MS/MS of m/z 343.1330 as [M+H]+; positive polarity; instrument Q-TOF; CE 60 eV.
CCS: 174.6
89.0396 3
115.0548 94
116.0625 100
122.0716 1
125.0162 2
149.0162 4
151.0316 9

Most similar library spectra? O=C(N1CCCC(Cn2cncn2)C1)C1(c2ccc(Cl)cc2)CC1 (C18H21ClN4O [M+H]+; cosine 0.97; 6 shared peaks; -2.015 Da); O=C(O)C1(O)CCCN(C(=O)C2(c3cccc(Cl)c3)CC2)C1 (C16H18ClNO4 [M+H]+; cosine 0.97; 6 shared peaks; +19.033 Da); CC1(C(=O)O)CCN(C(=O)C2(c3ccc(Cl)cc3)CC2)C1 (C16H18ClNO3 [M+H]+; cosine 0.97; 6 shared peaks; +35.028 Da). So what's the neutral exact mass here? 342.1247. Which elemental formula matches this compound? C18H19ClN4O. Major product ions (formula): 151.0316 C9H8Cl+, 149.0162 C9H6Cl+, 116.0625 C9H8+, 115.0548 C9H7+. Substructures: amide, benzene ring, piperazine, aryl chloride. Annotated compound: 3-{4-[1-(3-chlorophenyl)cyclopropanecarbonyl]piperazin-1-yl}pyridazine. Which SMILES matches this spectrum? O=C(N1CCN(c2cccnn2)CC1)C1(c2cccc(Cl)c2)CC1.
